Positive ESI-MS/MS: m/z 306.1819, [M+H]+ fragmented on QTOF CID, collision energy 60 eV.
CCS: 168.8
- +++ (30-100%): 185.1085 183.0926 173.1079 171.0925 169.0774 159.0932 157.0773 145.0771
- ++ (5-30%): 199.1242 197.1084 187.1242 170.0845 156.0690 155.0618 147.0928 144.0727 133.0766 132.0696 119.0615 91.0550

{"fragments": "185.1085 C12H13N2+, 183.0926 C12H11N2+, 171.0925 C11H11N2+, 159.0932 C10H11N2+, 157.0773 C10H9N2+", "formula": "C16H23N3O3", "smiles": "COC(=O)N1CCC(c2nccc(C3CCOCC3)n2)CC1"}
